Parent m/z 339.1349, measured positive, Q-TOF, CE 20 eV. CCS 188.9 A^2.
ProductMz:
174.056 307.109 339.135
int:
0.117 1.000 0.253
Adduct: [M+H]+
Candidate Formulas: C13H23ClF4O3 (+1.3 ppm), C19H18N2O4 (+2.9 ppm), C17H20F2N2OS (+3.5 ppm), C11H22N4O6S (+4.8 ppm), C10H17F3N8S (+8.1 ppm); 70 CHNOPSFCl formulas within 10 ppm
Formula: C19H18N2O4
Smiles: COC(=O)c1ccc(C)c(NC(=O)c2ccc3c(c2)CCC(=O)N3)c1
